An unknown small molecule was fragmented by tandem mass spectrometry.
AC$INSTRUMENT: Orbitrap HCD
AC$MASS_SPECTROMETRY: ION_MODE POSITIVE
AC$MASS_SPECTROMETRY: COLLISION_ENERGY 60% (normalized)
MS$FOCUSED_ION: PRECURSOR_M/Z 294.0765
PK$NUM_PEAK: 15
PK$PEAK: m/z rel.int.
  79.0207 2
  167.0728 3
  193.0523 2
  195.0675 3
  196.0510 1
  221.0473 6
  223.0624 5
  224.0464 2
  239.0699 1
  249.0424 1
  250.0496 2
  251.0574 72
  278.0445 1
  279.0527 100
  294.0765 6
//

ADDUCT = [M+H]+
FRAGMENTS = 279.0527 C16H9NO4+; 251.0574 C15H9NO3+; 221.0473 C14H7NO2+
NEUTRAL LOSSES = CH3 (a methyl radical) to 279.0527
FORMULA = C17H11NO4
RDBE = 13
GROUPS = lactam; methoxy; benzene ring
SMILES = COc1cccc2c1cc1c3c(cc4c(c32)OCO4)C(=O)N1
NAME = Aristololactam
